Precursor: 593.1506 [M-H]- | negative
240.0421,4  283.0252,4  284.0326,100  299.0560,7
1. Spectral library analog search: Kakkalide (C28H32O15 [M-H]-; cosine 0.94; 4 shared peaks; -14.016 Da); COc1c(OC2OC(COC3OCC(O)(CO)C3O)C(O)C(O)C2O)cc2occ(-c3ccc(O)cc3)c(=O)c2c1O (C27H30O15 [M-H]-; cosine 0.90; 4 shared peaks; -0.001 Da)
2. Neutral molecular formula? C27H30O15
3. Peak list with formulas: 299.0560 C16H11O6-; 284.0326 C15H8O6-; 283.0252 C15H7O6-; 240.0421 C14H8O4-
4. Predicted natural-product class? Shikimates and Phenylpropanoids / Isoflavonoids / Isoflavones
5. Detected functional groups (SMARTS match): phenol, alcohol, methoxy, glycoside, benzene ring
6. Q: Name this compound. Tectorigenin 7-O-xylosylglucoside
7. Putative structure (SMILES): COc1c(OC2OC(COC3OCC(O)C(O)C3O)C(O)C(O)C2O)cc2occ(-c3ccc(O)cc3)c(=O)c2c1O
8. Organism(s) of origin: Pueraria montana
9. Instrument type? Orbitrap ID-X
10. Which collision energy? 60% (normalized)
